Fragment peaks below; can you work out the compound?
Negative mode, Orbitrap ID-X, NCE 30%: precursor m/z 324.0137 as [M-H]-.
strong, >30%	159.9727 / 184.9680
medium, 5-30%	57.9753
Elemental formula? C14H13Cl2N3S
Which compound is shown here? N-(3,4-dichlorophenyl)-N'-[2-(2-pyridinyl)ethyl]thiourea
Which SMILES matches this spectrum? c1cccc(CCNC(=S)Nc2ccc(Cl)c(Cl)c2)n1
